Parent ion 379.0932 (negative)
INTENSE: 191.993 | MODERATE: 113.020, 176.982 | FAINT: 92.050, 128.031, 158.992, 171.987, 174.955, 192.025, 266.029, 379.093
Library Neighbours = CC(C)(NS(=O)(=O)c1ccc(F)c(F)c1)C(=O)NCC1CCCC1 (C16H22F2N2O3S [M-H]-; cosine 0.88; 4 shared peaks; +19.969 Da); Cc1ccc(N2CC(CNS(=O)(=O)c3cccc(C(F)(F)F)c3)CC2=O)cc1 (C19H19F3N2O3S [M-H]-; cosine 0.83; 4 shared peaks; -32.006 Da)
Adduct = [M-H]-
Candidate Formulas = C13H26Cl2O8 (0.0 ppm), C18H18F2N2O3S (-0.4 ppm), C16H20F3O5P (+1.1 ppm), C12H18ClFN6O5 (-1.7 ppm), C19H19F2O4P (+4.1 ppm); 81 CHNOPSFCl formulas within 5 ppm
Formula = C18H18F2N2O3S
Precursor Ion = C18H17F2N2O3S-
Smiles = O=C(Nc1ccccc1)C1CCN(S(=O)(=O)c2cccc(F)c2F)CC1
Instrument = Orbitrap ID-X
Collision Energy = NCE 30
